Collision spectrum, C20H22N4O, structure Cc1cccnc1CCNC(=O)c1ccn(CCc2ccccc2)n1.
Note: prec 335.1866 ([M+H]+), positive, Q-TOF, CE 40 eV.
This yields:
120.081 -- 100 | 105.070 -- 20 | 199.087 -- 15 | 92.050 -- 5 | 131.049 -- 3
Collision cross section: 186.5
